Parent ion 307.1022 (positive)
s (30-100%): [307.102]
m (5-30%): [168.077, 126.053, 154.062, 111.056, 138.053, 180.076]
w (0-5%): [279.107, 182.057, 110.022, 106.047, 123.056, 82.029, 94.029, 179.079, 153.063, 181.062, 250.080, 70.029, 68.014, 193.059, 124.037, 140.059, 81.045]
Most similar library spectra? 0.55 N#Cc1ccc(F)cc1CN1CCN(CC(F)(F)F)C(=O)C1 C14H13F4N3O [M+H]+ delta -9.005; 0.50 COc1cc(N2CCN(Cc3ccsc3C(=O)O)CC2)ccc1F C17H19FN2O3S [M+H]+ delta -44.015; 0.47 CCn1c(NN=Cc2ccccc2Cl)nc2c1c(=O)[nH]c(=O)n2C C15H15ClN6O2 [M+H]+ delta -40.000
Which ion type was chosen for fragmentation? [M+H]+
Which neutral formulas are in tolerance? C6H17ClF2N8S (-1.4 ppm), C10H18ClF3N2O3 (-2.9 ppm), C11H13F3N4O3 (+3.1 ppm), C11H21F3O2S2 (+4.6 ppm), C11H16ClF5N2 (+8.8 ppm); 50 CHNOPSFCl formulas within 10 ppm
Formula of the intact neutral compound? C11H13F3N4O3
Formula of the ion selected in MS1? C11H14F3N4O3+
Assign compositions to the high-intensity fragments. 168.077 C7H10N3O2+, 154.062 C6H8N3O2+, 126.053 C4H7F3N+
Detected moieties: lactam; piperazine; pyrimidine; trifluoromethyl
Structure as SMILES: Cn1c(=O)cc(N2CCN(CC(F)(F)F)C(=O)C2)[nH]c1=O
Instrument: Bruker timsTOF Pro 2
CE: stepped 20/40/60 eV
